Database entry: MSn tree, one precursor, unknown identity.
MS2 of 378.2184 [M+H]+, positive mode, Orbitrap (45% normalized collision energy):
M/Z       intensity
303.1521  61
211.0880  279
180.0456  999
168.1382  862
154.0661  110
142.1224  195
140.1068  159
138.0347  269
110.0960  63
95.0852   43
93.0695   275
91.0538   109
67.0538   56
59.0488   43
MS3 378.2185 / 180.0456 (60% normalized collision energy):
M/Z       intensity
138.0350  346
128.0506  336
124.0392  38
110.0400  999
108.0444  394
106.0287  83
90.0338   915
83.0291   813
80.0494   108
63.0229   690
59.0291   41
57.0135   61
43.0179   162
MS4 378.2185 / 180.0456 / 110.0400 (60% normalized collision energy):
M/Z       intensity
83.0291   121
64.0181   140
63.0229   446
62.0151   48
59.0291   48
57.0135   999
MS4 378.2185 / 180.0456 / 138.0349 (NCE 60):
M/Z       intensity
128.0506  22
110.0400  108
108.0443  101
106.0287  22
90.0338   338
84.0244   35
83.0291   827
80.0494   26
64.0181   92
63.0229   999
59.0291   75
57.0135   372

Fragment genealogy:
C20H29FN3O3+, minus C11H22N2O gives C9H7FNO2+, minus C3H2O2 gives C6H5FN+
C20H29FN3O3+, minus C11H22N2O gives C9H7FNO2+, minus C2H2O gives C7H5FNO+
Molecular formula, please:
C20H28FN3O3
Enter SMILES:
COCCN1C2CCC1CC(N(C)C(=O)c1ccc(NC(C)=O)c(F)c1)C2
